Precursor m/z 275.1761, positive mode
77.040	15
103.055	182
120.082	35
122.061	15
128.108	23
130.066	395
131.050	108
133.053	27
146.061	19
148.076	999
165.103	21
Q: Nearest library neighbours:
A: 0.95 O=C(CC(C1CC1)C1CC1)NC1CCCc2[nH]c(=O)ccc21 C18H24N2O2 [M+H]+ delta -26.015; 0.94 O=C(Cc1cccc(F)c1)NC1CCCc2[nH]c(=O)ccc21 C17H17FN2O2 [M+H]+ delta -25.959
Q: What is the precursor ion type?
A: [M+H]+
Q: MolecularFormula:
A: C16H22N2O2
Q: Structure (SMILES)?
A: O=C(CC1CCCC1)NC1CCCc2[nH]c(=O)ccc21
Q: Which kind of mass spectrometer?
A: Bruker timsTOF Pro 2
Q: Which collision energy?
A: 40 eV
Q: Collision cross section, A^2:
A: 172.6
